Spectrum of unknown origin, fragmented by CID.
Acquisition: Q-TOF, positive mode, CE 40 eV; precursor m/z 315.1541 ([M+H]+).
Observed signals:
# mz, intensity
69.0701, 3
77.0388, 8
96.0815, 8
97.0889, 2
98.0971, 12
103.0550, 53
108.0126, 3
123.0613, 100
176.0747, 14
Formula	C15H23FN2O2S
Smiles	CC(NC1CCN(S(C)(=O)=O)CC1C)c1ccccc1F
Name	N-[1-(2-fluorophenyl)ethyl]-1-methanesulfonyl-3-methylpiperidin-4-amine
